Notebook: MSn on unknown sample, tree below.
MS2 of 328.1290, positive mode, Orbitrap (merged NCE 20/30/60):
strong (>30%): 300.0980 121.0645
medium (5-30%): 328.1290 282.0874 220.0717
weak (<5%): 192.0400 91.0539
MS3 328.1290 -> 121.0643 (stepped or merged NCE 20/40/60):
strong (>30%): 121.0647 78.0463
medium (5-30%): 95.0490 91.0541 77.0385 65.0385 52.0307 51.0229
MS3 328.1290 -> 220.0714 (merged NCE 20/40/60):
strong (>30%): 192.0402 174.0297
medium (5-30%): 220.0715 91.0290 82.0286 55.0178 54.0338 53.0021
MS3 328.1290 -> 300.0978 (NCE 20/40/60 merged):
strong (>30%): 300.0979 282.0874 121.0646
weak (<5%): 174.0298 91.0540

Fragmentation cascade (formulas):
C17H18N3O4+ -(C9H9N3O3)-> C8H9O+
C17H18N3O4+ -(C7H8O)-> C10H10N3O3+
C17H18N3O4+ -(C2H4)-> C15H14N3O4+
- Ion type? [M+H]+
- Determine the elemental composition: C17H17N3O4
- Proposed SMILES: CCOC(=O)c1c[nH]c2c(cnn2Cc2ccc(OC)cc2)c1=O
